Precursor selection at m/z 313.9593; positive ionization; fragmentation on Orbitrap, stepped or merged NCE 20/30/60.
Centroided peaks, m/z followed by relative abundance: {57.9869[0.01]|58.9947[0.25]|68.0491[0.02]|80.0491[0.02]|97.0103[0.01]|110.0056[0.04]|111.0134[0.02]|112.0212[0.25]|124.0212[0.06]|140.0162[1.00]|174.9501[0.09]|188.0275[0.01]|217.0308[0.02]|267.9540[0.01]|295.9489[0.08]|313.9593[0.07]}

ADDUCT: [M+H]+
FORMULA: C10H8BrN3O2S
SMILES: n1ccsc1C1(Oc2ncc(Br)cn2)COC1
